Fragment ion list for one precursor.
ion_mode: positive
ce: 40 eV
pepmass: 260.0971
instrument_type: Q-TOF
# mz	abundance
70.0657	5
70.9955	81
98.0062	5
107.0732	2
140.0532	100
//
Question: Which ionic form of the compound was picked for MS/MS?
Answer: [M+H]+
Question: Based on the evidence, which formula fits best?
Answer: C12H13N5S
Question: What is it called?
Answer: 4-({[2-(propan-2-yl)-1,3-thiazol-4-yl]methyl}amino)pyrimidine-5-carbonitrile
Question: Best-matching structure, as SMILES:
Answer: CC(C)c1nc(CNc2ncncc2C#N)cs1
